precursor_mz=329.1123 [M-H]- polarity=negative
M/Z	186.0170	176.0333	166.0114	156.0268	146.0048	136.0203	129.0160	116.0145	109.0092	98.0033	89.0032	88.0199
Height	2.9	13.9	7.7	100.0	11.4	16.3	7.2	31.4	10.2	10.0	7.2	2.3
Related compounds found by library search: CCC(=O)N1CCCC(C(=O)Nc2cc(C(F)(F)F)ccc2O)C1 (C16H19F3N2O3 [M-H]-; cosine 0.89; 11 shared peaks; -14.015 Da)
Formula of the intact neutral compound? C15H17F3N2O3
Enter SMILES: CC(NC(=O)C1CCC1)C(=O)Nc1cc(C(F)(F)F)ccc1O
MS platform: Bruker timsTOF Pro 2
Collision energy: 60 eV
Collision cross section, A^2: 176.2
